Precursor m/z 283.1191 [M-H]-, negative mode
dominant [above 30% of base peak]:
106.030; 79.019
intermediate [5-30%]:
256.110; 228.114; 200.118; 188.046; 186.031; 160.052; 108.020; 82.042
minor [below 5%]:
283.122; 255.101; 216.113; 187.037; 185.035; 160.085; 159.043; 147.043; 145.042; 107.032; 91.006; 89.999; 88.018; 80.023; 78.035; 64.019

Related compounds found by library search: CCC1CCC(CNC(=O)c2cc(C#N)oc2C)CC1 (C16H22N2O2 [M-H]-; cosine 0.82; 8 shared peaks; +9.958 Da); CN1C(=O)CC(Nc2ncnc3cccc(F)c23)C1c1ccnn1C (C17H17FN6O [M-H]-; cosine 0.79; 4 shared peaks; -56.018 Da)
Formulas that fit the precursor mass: C15H16N4O2 (-3.3 ppm), C8H16N10S (-5.8 ppm), C10H19F3N4S (-6.6 ppm); 25 CHNOPSFCl formulas within 10 ppm
MolecularFormula: C15H16N4O2
What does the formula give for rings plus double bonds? 10
SMILES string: Cc1oc(C#N)cc1C(=O)Nc1ccnn1C(C)C1CC1
Name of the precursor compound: 5-cyano-N-[1-(1-cyclopropylethyl)-1H-pyrazol-5-yl]-2-methylfuran-3-carboxamide
Instrument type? Bruker timsTOF Pro 2
Which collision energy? 40 eV
Collision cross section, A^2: 168.4
